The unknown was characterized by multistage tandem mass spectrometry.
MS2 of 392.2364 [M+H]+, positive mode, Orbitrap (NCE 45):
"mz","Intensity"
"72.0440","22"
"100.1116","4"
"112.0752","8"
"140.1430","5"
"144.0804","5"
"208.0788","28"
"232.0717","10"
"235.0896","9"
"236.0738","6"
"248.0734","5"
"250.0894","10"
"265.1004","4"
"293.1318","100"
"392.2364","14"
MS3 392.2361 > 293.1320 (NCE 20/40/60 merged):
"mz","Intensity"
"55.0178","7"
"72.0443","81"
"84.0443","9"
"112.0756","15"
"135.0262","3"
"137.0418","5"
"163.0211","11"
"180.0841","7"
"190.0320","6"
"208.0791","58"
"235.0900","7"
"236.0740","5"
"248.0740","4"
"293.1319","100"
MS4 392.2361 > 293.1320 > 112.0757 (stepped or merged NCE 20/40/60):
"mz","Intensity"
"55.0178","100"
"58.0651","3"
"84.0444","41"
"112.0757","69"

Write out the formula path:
C21H34N3O2S+ -(C6H13N)-> C15H21N2O2S+ -(C9H11NOS)-> C6H10NO+
1. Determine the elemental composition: C21H33N3O2S
2. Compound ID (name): N2,N2-DIMETHYL-N5-[3-(4-METHYLPIPERIDIN-1-YL)PROPYL]-4,5,6,7-TETRAHYDRO-1-BENZOTHIOPHENE-2,5-DICARBOXAMIDE
3. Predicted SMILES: C1(C(=O)NCCCN2CCC(C)CC2)CCc2sc(C(=O)N(C)C)cc2C1
